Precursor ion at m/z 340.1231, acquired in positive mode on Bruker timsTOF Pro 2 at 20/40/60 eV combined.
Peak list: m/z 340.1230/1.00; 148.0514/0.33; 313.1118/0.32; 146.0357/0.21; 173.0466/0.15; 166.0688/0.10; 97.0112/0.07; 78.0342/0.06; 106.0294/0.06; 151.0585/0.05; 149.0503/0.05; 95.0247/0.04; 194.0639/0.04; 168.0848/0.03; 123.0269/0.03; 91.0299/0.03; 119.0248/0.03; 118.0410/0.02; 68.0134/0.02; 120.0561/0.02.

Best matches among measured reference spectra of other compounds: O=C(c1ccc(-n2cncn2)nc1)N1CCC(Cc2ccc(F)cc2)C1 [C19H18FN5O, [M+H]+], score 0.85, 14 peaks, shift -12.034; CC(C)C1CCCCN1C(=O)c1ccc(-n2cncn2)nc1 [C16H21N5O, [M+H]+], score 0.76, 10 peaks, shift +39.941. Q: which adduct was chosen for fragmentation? [M+H]+. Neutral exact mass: 339.1154. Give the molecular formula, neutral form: C17H17N5OS. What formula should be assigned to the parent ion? C17H18N5OS+. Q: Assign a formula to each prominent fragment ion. 194.0639 C10H12NOS+; 173.0466 C8H5N4O+; 168.0848 C9H14NS+; 166.0688 C9H12NS+; 151.0585 C9H11S+; 106.0294 C6H4NO+; 97.0112 C5H5S+; 78.0342 C5H4N+. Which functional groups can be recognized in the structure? amide, pyridine, piperidine, thiophene. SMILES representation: O=C(c1ccc(-n2cncn2)nc1)N1CCC(c2ccsc2)CC1. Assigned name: 5-[4-(thiophen-3-yl)piperidine-1-carbonyl]-2-(1H-1,2,4-triazol-1-yl)pyridine.
